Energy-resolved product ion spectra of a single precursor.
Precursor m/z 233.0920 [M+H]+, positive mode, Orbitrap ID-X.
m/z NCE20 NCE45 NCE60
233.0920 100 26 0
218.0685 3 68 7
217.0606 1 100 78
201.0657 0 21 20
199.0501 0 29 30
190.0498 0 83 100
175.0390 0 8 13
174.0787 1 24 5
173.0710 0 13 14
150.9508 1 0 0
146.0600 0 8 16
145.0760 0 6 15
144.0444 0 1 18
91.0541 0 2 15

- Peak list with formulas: 218.0685 C11H10N2O3+, 217.0606 C11H9N2O3+, 201.0657 C11H9N2O2+, 199.0501 C11H7N2O2+, 174.0787 C10H10N2O+, 173.0710 C10H9N2O+, 145.0760 C9H9N2+, 91.0541 C7H7+
- What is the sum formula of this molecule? C12H12N2O3
- Report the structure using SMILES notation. COc1ccc(C(=O)O)cc1-c1ccnn1C
